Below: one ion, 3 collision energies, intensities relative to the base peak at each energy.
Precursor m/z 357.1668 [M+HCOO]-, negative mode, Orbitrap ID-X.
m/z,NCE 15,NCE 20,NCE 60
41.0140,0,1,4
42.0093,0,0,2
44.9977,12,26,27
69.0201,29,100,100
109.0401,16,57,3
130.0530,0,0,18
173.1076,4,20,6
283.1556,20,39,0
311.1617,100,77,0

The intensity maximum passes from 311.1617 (C16H19N6O-) at low energy to 69.0201 (CHN4-) at high energy.
Question: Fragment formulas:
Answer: 311.1617 C16H19N6O-; 173.1076 C11H13N2-; 130.0530 C8H6N2-; 69.0201 CHN4-
Question: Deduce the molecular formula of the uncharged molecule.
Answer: C16H20N6O
Question: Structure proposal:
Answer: C(C)(C)n1ccc2c(NC(=O)CCCn3cnnn3)cccc21
